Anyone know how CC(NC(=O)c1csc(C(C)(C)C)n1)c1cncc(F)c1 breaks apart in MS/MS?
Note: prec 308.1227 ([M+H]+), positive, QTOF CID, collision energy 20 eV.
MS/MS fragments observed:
strong (>30%): 185.0752 [C8H13N2OS+] 308.1230 [C15H19FN3OS+] 168.0487 [C8H10NOS+] 124.0566 [C7H7FN+]
medium (5-30%): 186.0711
